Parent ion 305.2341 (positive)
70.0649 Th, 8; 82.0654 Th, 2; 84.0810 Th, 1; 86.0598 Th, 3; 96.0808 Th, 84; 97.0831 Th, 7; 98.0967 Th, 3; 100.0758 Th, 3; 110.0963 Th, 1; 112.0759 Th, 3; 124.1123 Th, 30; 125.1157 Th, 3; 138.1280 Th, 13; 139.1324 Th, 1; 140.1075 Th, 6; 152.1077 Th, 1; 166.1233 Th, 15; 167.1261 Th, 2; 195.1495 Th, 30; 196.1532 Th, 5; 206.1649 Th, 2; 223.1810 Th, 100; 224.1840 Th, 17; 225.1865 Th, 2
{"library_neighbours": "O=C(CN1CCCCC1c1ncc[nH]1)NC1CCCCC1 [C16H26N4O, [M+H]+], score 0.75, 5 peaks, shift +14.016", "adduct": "[M+H]+", "formula": "C17H28N4O", "smiles": "Cc1nccn1CCCN1CCCC(N2CCCCC2=O)C1", "instrument": "Bruker timsTOF Pro 2", "collision_energy": "40 eV", "ccs": "167.3"}
